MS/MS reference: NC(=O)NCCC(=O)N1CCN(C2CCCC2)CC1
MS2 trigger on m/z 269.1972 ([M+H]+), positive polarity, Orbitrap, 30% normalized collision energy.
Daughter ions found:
Large (over 30%): [252.171, 226.192, 209.165]
Medium (5 to 30%): [155.154, 184.108, 87.092, 209.129, 141.066]
